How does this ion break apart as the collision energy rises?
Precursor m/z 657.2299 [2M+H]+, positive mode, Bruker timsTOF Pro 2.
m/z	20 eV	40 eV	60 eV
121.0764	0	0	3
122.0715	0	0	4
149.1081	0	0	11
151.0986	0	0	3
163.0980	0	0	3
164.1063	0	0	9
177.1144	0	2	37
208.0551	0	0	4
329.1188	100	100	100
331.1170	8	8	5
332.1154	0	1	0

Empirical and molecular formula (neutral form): C15H16N6OS. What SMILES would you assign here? N#Cc1ccsc1NC(=O)CN1CCn2c(nnc2C2CC2)C1.
